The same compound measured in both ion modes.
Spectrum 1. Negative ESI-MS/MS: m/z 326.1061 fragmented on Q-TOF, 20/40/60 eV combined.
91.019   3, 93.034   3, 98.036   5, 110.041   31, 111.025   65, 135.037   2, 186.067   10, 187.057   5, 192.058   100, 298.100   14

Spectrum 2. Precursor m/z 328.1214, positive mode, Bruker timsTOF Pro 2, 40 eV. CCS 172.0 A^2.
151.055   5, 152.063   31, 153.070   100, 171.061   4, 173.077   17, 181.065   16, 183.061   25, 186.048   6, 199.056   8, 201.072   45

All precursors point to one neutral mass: 327.1134 from 326.1061 as [M-H]-, 327.1141 from 328.1214 as [M+H]+.
Provide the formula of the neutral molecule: C16H14FN5O2. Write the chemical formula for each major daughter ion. from the [M+H]+ precursor, 201.072 C13H10FO+, 183.061 C13H8F+, 181.065 C13H9O+, 173.077 C12H10F+, 153.070 C12H9+. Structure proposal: c1cccc(Oc2ccccc2CNC(=O)Cn2cnnn2)c1F.
